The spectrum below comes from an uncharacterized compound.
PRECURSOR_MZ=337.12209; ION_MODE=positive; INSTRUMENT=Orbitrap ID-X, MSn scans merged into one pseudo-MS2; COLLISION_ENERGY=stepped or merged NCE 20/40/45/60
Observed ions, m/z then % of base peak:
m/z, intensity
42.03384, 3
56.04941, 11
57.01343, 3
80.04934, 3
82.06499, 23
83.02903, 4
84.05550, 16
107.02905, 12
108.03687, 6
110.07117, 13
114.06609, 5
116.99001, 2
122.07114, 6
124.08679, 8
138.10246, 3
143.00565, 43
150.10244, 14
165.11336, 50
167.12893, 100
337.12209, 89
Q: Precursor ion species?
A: [M+H]+
Q: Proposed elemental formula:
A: C16H18ClFN4O
Q: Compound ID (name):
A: 2-(2-CHLORO-6-FLUOROPHENYL)-1-[4-(5-METHYL-4H-1,2,4-TRIAZOL-3-YL)PIPERIDIN-1-YL]ETHAN-1-ONE
Q: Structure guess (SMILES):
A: Cc1nc(C2CCN(C(=O)Cc3c(F)cccc3Cl)CC2)n[nH]1
